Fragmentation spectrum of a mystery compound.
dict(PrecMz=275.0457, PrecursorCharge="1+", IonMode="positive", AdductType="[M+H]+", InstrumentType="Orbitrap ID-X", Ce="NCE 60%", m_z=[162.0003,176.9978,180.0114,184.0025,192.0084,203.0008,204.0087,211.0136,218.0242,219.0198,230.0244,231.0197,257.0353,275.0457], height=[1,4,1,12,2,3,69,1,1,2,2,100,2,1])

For [M+H]+ the neutral molecule weighs 275.0457 - 1.0073 = 274.0384.
Of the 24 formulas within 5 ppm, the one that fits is C11H9F3N2OS (-1.3 ppm, RDBE 7).
Peak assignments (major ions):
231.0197 C9H6F3N2S+, loss of C2H4O
204.0087 C8H5F3NS+, loss of C3H5NO
184.0025 C8H4F2NS+, loss of C3H6FNO
Formula C11H9F3N2OS - structure OC1CN(c2nc3cc(C(F)(F)F)ccc3s2)C1.
